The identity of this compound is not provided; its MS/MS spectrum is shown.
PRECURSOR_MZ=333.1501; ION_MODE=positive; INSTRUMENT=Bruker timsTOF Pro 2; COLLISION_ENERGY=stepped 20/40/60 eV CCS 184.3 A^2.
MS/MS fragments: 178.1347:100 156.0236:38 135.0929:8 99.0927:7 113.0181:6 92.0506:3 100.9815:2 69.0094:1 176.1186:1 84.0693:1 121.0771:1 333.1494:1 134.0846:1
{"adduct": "[M+H]+", "formula": "C15H20N6OS", "groups": "tertiary amine; urea; pyridine; piperazine", "smiles": "C1CN(C(=O)Nc2nnc(CC)s2)CCN1Cc1ccccn1"}
